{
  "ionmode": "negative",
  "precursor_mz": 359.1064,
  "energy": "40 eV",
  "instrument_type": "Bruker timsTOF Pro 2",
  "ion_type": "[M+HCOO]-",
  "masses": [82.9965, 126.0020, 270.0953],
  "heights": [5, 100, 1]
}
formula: C17H18N2O2S
groups: amide; benzene ring; thiophene
smiles: NC(=O)c1csc(C(=O)NC2(c3ccccc3)CCCC2)c1
name: N2-(1-phenylcyclopentyl)thiophene-2,4-dicarboxamide
